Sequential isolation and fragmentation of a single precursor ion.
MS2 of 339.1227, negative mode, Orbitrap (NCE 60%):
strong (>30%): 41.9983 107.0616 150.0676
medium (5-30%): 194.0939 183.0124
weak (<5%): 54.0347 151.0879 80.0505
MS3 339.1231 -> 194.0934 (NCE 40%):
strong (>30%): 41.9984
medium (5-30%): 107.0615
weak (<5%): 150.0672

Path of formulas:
C15H20ClN4O3- -(C6H8ClNO)-> C9H12N3O2-
- Give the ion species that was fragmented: [M+Cl]-
- Give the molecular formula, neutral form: C15H20N4O3
- Give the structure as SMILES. Cc1noc(C)c1CNC(=O)c1n[nH]c2c1CC(C)OC2C
